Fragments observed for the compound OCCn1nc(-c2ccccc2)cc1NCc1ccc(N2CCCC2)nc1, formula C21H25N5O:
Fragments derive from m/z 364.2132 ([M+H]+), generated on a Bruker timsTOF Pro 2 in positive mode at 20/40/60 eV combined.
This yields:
> 30 %: [161.108 [C10H13N2+]]
5–30 %: [106.066, 133.076 [C8H9N2+], 364.214 [C21H26N5O+]]
CCS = 196.1
